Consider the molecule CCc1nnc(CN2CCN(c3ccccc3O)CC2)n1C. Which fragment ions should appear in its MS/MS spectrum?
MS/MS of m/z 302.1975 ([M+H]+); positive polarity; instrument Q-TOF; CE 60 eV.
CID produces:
120.0447 / 1.000;
176.0956 / 0.347;
70.0650 / 0.314;
93.0334 / 0.252;
148.0767 / 0.159;
119.0368 / 0.109;
79.0547 / 0.082;
161.0716 / 0.070;
106.0652 / 0.070;
91.0555 / 0.069;
147.0664 / 0.067;
107.0489 / 0.062
